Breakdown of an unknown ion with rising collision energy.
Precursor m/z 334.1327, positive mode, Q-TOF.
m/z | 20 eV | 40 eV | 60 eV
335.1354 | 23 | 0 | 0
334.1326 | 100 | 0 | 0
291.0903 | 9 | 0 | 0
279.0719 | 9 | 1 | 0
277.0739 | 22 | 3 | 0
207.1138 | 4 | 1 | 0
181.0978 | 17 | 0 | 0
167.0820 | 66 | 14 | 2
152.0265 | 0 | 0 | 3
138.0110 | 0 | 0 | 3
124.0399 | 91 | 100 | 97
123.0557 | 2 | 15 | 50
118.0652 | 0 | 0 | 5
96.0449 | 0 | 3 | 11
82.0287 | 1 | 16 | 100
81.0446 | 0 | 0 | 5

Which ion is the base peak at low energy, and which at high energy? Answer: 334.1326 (C17H21ClN3O2+) and 82.0287 (C4H4NO+), respectively.
Question: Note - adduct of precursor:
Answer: [M+H]+
Question: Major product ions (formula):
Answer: 277.0739 C14H14ClN2O2+; 181.0978 C9H13N2O2+; 167.0820 C8H11N2O2+; 124.0399 C6H6NO2+; 123.0557 C6H7N2O+; 96.0449 C5H6NO+; 82.0287 C4H4NO+
Question: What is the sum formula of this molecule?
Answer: C17H20ClN3O2
Question: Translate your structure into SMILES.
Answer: Cc1nc(C(=O)N2CCN(c3cccc(Cl)c3)CC2C)c(C)o1
